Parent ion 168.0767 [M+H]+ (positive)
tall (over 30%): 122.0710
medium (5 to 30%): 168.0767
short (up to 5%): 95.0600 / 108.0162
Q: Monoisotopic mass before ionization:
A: 167.0695
Q: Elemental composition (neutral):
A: C7H9N3O2
Q: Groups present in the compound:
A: carboxylic acid; pyrimidine
Q: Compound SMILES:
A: C(Nc1cc(C)ncn1)C(=O)O
Q: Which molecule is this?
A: 2-[(6-methylpyrimidin-4-yl)amino]acetic Acid
Q: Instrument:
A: Orbitrap ID-X
Q: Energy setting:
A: NCE 30%
